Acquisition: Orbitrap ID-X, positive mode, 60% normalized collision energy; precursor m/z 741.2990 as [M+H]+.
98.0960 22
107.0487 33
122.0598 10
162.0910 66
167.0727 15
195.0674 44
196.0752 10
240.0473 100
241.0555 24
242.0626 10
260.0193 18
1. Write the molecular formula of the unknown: C37H48N4O8S2
2. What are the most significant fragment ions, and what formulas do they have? 260.0193 C12H6NO6+; 162.0910 C10H12NO+; 122.0598 C7H8NO+; 107.0487 C7H7O+; 98.0960 C6H12N+
3. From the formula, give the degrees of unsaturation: 16
4. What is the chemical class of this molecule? Amino acids, peptides, and analogues
5. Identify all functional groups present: carboxylic acid, amide, phenol, aniline nitrogen, sulfonamide, thioether, benzene ring
6. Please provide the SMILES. CCCCC1(CCCC)CN(c2ccccc2)c2cc(SC)c(OCC(=O)NC(C(=O)NC(CC)C(=O)O)c3ccc(O)cc3)cc2S(=O)(=O)N1
7. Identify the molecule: Odevixibat
